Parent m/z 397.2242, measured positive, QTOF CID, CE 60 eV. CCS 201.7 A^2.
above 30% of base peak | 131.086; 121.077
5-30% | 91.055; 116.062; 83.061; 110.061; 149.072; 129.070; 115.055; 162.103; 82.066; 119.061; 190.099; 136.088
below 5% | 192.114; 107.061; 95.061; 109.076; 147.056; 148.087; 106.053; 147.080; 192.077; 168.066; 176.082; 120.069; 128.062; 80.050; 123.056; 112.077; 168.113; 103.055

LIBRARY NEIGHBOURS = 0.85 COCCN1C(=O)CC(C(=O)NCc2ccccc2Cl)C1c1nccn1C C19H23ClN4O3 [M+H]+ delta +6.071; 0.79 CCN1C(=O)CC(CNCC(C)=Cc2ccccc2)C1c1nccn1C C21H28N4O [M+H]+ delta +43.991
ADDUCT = [M+H]+
CANDIDATE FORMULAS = C15H28N10OS (+0.2 ppm), C19H29FN4O4 (-0.9 ppm), C22H28N4O3 (+2.0 ppm), C16H29N8O2P (+4.6 ppm), C18H32N6S2 (+9.9 ppm); 63 CHNOPSFCl formulas within 10 ppm
FORMULA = C22H28N4O3
SMILES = C1C(=O)N(CCOC)C(c2nccn2C)C1C(=O)NCc1ccc2c(c1)CCC2
